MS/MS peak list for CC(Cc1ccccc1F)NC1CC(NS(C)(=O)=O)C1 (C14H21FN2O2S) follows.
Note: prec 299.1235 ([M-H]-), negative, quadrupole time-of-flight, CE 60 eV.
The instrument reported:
- S over 30%: 120.0122,109.0459,104.9886,93.9966,78.9855,78.9736,77.9782
- M 5 to 30%: 103.9968,66.0321,63.9625
- W up to 5%: 142.0664,116.0496,94.9945,76.9678
Ion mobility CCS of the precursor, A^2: 168.7
